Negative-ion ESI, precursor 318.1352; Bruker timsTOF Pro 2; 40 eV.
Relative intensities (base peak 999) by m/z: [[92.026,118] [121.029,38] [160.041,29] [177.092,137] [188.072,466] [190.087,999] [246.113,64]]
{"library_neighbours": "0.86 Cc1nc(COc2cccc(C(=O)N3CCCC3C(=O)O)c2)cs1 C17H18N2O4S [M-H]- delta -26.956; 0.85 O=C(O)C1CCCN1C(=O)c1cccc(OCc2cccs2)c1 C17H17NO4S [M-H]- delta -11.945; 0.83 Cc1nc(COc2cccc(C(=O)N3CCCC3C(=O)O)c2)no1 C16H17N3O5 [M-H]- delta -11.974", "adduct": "[M-H]-", "candidate_formulas": "C17H21NO5 (+1.6 ppm), C11H23F2NO7 (-5.6 ppm), C15H20F3NO3 (+9.2 ppm); 37 CHNOPSFCl formulas within 10 ppm", "formula": "C17H21NO5", "fragments": "246.113 C14H16NO3-; 190.087 C11H12NO2-; 188.072 C11H10NO2-; 177.092 C11H13O2-; 121.029 C7H5O2-; 92.026 C6H4O-", "smiles": "O=C(O)C1CCCN1C(=O)c1cccc(OCC2CCCO2)c1"}
